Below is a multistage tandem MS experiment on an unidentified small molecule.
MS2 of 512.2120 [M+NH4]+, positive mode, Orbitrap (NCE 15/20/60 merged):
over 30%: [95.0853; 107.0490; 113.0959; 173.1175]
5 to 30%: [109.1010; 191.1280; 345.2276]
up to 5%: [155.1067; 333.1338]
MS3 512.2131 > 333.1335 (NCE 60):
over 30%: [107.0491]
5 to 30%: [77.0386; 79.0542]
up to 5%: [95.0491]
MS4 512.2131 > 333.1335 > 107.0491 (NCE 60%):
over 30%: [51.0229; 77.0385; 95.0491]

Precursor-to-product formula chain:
C24H34NO11+ -(C6H13NO5)-> C18H21O6+ -(C11H14O5)-> C7H7O+
Neutral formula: C24H30O11. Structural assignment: C1(CO)OC(Oc2ccc(COC(=O)C(O)(Cc3ccc(O)cc3)C(C)O)cc2)C(O)C(O)C1O. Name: challenge-204.
